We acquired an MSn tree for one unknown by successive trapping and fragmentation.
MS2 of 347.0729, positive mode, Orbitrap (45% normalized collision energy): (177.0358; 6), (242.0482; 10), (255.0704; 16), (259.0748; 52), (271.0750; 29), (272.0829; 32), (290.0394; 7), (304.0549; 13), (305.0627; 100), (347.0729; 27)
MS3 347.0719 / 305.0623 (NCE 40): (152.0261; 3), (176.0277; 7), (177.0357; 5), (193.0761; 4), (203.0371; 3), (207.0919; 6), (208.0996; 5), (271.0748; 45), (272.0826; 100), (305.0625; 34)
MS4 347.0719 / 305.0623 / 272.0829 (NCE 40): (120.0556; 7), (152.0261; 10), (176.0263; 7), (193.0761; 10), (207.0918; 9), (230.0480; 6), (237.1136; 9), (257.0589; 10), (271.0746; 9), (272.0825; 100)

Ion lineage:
C16H16ClN4OS+, minus C2H2O gives C14H14ClN4S+, minus HS gives C14H13ClN4+
adduct	[M+H]+
formula	C16H15ClN4OS
smiles	CC(=O)CSc1nnc(C)c2c(C)n(-c3ccccc3Cl)nc12
